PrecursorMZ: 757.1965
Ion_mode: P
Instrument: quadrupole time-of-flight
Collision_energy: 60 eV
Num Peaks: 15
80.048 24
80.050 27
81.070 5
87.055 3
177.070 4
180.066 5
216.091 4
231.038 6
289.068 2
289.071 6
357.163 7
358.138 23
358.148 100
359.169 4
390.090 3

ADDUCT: [2M+Na]+
NEUTRAL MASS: 367.1024
FRAGMENTS: 81.070 C6H9+, 80.050 C5H6N+, 80.048 C3H7NNa+
FORMULA: C16H21N3O3S2
RDBE: 8
GROUPS: amide; sulfonamide; piperidine; thiophene
SMILES: c1(C(=O)NCc2ccc[nH]2)ccc(S(=O)(=O)N2CCC(C)CC2)s1
